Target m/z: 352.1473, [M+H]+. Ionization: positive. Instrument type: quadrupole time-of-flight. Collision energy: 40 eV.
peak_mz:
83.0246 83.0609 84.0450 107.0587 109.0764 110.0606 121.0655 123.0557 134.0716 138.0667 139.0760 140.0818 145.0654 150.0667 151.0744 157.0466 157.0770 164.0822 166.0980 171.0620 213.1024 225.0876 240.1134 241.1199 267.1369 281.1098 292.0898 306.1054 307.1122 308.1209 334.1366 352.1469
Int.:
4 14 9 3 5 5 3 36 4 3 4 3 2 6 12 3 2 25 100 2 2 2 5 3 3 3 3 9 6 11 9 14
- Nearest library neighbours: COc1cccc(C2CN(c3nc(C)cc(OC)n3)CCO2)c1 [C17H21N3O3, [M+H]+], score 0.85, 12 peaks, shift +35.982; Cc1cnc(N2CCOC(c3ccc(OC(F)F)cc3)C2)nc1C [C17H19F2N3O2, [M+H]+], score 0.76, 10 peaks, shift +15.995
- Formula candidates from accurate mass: C12H22F5N3OS (-1.0 ppm), C17H19F2N3O3 (+1.6 ppm), C16H21N3O6 (-8.6 ppm); 66 CHNOPSFCl formulas within 10 ppm
- What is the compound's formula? C17H19F2N3O3
- Which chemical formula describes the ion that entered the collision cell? C17H20F2N3O3+
- What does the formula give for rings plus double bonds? 9
- Functional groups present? methoxy, benzene ring, morpholine, pyrimidine
- Structure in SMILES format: C1CN(c2nc(C)cc(OC)n2)CC(c2ccc(OC(F)F)cc2)O1
